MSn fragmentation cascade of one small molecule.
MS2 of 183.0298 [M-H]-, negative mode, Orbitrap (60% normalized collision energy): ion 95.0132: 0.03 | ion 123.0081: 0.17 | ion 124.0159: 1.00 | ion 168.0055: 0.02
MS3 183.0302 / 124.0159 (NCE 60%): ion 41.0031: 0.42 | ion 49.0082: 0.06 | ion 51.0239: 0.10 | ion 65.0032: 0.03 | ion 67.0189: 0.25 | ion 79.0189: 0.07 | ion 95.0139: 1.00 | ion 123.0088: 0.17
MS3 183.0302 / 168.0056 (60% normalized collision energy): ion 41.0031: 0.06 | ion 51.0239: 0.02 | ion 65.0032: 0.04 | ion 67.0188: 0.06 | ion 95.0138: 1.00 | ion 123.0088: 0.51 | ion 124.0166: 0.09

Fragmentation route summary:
C8H7O5-, minus C2H3O2 gives C6H4O3-
C8H7O5-, minus CH3 gives C7H4O5-
1. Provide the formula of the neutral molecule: C8H8O5
2. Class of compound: Benzenoids / Benzene and substituted derivatives
3. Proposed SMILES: COc1ccc(C(=O)O)c(O)c1O
4. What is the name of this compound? 2,3-Dihydroxy-4-methoxybenzoic acid
